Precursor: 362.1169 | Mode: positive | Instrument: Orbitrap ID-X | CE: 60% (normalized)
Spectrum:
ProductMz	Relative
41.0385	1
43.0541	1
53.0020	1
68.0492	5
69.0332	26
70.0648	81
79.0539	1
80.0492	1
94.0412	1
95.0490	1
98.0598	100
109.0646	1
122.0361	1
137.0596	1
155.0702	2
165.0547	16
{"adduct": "[M+H]+", "formula": "C17H19N3O4S", "smiles": "COc1ccc(C(=O)N(CN2CCCC2=O)c2nccs2)cc1OC"}
